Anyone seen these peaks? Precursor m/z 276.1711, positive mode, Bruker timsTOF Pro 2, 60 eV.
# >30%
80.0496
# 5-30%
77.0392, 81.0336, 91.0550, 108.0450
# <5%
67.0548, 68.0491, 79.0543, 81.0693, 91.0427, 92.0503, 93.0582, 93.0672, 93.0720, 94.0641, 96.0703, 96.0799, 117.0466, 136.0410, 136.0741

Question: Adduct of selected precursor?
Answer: [M+H]+
Question: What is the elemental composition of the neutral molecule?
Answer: C15H21N3O2
Question: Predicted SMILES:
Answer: CCOc1cccc(CC(=O)NC2CC3(C2)CC3N)n1
